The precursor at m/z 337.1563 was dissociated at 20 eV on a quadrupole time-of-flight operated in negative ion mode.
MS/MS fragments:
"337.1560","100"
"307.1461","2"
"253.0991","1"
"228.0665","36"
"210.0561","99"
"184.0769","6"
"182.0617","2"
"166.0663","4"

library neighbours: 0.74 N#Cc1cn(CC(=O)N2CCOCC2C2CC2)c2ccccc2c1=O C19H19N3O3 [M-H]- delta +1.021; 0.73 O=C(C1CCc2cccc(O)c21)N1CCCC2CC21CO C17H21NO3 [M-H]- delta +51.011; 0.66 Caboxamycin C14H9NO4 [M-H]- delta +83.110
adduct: [M-H]-
candidate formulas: C15H25F3N2OS (-1.2 ppm), C20H22N2O3 (+1.6 ppm), C12H23F5N2O3 (+2.0 ppm), C20H22F4 (-6.5 ppm), C7H22ClF3N10 (-10.0 ppm); 45 CHNOPSFCl formulas within 10 ppm
formula: C20H22N2O3
smiles: C(=O)(NCC(=O)N1CCOCC12CCC2)c1ccc2ccccc2c1
name: N-(2-{8-oxa-5-azaspiro[3.5]nonan-5-yl}-2-oxoethyl)naphthalene-2-carboxamide
